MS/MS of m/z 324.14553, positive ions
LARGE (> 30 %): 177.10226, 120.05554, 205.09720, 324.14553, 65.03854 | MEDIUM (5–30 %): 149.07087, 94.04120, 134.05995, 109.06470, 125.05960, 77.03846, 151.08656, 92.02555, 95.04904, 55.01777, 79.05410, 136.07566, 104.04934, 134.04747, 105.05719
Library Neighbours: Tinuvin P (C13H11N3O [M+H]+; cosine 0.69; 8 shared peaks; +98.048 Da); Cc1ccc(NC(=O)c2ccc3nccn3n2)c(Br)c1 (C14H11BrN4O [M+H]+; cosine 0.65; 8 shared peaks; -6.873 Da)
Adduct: [M+H]+
Candidate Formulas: C17H17N5O2 (+0.1 ppm), C13H22FNO7 (+0.7 ppm), C10H22F4N3O2P (-1.0 ppm), C16H21NO6 (+4.2 ppm); 17 CHNOPSFCl formulas within 5 ppm
Formula: C17H17N5O2
Rdbe: 12
Groups: amide, methoxy, benzene ring
Smiles: COc1cccc(C=NNC(=O)C(C)n2nnc3ccccc32)c1
Instrument: Orbitrap ID-X, MSn scans merged into one pseudo-MS2
Collision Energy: NCE 20/30/40/60 merged
